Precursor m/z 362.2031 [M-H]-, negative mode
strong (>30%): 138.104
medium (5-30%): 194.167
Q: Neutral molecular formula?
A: C18H29N5OS
Q: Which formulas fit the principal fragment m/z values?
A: 194.167 C11H20N3-, 138.104 C7H12N3-
Q: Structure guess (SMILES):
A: CC(CNC(=O)Nc1cc(C(C)(C)C)nn1C(C)(C)C)c1nccs1
Q: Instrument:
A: Bruker timsTOF Pro 2
Q: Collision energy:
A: 40 eV
Q: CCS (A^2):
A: 199.6
